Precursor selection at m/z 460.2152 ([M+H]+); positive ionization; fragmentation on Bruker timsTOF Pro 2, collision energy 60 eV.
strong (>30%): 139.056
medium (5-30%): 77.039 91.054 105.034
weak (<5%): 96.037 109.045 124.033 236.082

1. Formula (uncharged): C26H26FN5O2
2. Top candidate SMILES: COc1ccc(CN2CCN(C(=O)c3cnc4c(cnn4Cc4ccccc4)c3)CC2)cc1F
3. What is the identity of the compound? 1-{1-benzyl-1H-pyrazolo[3,4-b]pyridine-5-carbonyl}-4-[(3-fluoro-4-methoxyphenyl)methyl]piperazine
